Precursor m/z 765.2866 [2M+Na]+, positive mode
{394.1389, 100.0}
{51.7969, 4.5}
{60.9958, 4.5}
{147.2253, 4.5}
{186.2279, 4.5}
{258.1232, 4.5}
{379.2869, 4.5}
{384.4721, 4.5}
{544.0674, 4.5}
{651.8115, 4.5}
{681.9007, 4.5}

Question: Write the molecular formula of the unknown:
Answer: C19H21N3O5
Question: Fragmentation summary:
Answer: 258.1232 C14H16N3O2+
Question: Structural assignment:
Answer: CC(=O)N(CC(=O)O)CC1CN(C(=O)c2ccc3ncccc3c2)CCO1
Question: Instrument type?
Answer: Bruker timsTOF Pro 2
Question: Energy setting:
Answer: 20 eV
Question: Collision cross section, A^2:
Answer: 264.5
